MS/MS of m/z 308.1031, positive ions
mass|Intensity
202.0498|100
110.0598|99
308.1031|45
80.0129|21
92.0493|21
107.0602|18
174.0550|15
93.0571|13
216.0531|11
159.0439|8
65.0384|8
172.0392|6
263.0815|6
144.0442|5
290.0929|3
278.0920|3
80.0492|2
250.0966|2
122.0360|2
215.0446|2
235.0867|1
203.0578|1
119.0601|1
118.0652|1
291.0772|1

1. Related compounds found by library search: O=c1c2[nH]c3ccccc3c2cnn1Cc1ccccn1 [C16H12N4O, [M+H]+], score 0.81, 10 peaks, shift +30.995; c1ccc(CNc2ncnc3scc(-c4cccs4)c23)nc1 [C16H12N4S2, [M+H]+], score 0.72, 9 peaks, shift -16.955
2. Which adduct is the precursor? [M+H]+
3. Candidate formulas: C17H13N3O3 (+0.4 ppm), C14H17ClF3NO (+2.4 ppm), C12H16F3N3OS (-2.6 ppm), C13H17F3NO2P (+3.0 ppm), C7H19F2N5O2S2 (+3.3 ppm); 23 CHNOPSFCl formulas within 5 ppm
4. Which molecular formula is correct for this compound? C17H13N3O3
5. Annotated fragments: 93.0571 C6H7N+; 92.0493 C6H6N+; 80.0129 C4H2NO+
6. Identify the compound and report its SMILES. O=c1ccc(-c2ccc3c(c2)OCO3)nn1Cc1cccnc1
7. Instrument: Orbitrap ID-X
8. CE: NCE 45%
